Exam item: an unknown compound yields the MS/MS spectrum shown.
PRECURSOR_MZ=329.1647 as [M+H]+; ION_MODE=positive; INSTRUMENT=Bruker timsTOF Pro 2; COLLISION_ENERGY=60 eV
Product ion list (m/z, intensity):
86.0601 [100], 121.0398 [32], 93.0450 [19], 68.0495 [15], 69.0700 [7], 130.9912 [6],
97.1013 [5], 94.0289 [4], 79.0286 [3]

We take [M+H]+, so the intact neutral weighs 329.1647 - 1.0073 = 328.1574 Da.
43 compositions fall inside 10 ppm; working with C14H24N4O3S (+1.6 ppm; RDBE 5).
With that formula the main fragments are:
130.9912 C3H3N2O2S+, loss of C11H22N2O
121.0398 C6H5N2O+, loss of C8H20N2O2S
97.1013 C7H13+, loss of C7H12N4O3S
93.0450 C5H5N2+, loss of C9H20N2O3S
86.0601 C4H8NO+, loss of C10H17N3O2S
79.0286 C4H3N2+, loss of C10H22N2O3S
69.0700 C5H9+, loss of C9H16N4O3S
68.0495 C4H6N+, loss of C10H19N3O3S
Which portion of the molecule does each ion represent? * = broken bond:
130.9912 *n1cc(S(*)(=O)=O)cn1
121.0398 *C(=O)CCn1cc(*)cn1
97.1013 *C1CCCCCC1
93.0450 *CCn1cc(*)cn1
Matched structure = N-cycloheptyl-N-methyl-3-(4-sulfamoyl-1H-pyrazol-1-yl)propanamide, C14H24N4O3S, CN(C(=O)CCn1cc(S(N)(=O)=O)cn1)C1CCCCCC1
